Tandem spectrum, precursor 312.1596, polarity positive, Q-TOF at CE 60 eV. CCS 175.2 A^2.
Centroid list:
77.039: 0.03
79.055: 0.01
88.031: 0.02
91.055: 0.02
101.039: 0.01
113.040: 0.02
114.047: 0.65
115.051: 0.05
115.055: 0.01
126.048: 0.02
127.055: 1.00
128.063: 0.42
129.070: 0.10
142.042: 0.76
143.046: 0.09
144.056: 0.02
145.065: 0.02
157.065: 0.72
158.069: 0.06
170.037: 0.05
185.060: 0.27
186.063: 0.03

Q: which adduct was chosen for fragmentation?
[M+H]+
What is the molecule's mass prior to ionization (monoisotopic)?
311.1521
What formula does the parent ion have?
C19H22NO3+
Which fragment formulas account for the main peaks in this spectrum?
157.065 C11H9O+; 142.042 C10H6O+; 128.063 C10H8+; 127.055 C10H7+; 114.047 C9H6+
Which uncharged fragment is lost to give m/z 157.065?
C8H13NO2
Composition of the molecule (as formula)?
C19H21NO3
Notes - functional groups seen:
amide; alcohol; methoxy; benzene ring; pyrrolidine
Give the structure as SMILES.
COc1ccc(C(=O)N2CCC(O)(C3CC3)C2)c2ccccc12
